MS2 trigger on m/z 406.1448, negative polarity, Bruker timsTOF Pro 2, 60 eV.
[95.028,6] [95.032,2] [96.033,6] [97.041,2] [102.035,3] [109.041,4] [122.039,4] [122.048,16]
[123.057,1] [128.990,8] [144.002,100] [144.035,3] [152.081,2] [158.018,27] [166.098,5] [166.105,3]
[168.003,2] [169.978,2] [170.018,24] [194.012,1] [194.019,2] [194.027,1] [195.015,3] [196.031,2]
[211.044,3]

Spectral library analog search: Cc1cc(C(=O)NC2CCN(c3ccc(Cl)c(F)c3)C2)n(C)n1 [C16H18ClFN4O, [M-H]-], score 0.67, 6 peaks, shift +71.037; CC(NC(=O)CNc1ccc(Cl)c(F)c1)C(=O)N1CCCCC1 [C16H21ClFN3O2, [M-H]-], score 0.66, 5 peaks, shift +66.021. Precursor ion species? [M-H]-. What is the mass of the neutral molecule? 407.1524. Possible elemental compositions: C19H22F5NO3 (+0.2 ppm), C19H23ClFN5O2 (-0.9 ppm), C17H30NO6PS (-2.6 ppm), C15H29F3NO4PS (+3.4 ppm); 137 CHNOPSFCl formulas within 10 ppm. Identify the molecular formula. C19H23ClFN5O2. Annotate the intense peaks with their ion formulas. 170.018 C8H6ClFN-; 158.018 C7H6ClFN-; 144.002 C6H4ClFN-. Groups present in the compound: aniline nitrogen; urea; benzene ring; piperidine; pyrrolidine; aryl fluoride; aryl chloride. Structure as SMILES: Cc1noc(C2CCN(C(=O)NC3CCN(c4ccc(Cl)c(F)c4)C3)CC2)n1. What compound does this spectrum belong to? N-[1-(4-chloro-3-fluorophenyl)pyrrolidin-3-yl]-4-(3-methyl-1,2,4-oxadiazol-5-yl)piperidine-1-carboxamide.
